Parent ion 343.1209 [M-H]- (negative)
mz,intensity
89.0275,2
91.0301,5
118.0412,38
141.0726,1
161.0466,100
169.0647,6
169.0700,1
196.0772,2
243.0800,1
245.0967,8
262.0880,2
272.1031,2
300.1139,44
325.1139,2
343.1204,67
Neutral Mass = 344.1273
Formula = C20H16N4O2
Rdbe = 15
Smiles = O=C(NCc1ccc(-c2ccc(O)cc2)cc1)c1ccc2nncn2c1
Instrument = Bruker timsTOF Pro 2
Collision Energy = stepped 20/40/60 eV
Ccs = 202.8
